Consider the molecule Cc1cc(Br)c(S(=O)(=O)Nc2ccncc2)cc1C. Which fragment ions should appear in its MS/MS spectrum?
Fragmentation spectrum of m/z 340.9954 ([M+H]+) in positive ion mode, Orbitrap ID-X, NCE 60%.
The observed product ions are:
strong (>30%): 67.0415 94.0524
medium (5-30%): 93.0446 104.0619 157.0066 182.9804
weak (<5%): 78.0463 95.0603 96.0443 103.0541 110.0473 197.1072 210.9868
